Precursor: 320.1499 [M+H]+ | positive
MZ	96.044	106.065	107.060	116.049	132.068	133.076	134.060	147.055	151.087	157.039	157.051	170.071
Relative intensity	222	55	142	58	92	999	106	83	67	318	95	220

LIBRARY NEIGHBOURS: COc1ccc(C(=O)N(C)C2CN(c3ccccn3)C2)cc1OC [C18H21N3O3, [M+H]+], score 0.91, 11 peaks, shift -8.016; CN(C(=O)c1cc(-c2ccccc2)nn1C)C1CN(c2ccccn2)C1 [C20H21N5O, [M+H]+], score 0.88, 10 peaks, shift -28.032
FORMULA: C18H17N5O
FRAGMENTS: 170.071 C10H8N3+, 157.039 C9H5N2O+, 133.076 C8H9N2+, 107.060 C6H7N2+, 96.044 C5H6NO+
RDBE: 13
SMILES: CN(C(=O)c1ccc2nccnc2c1)C1CN(c2ccccn2)C1
INSTRUMENT: Orbitrap ID-X
COLLISION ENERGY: 60% (normalized)
